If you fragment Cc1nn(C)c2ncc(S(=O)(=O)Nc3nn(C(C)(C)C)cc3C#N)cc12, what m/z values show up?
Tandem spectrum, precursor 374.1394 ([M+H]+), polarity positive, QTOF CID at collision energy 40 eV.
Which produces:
+++ 30-100% | 147.080
++ 5-30% | 146.072 [C8H8N3+], 162.067, 210.034, 254.116, 318.077 [C12H12N7O2S+]
+ 0-5% | 174.078, 252.100
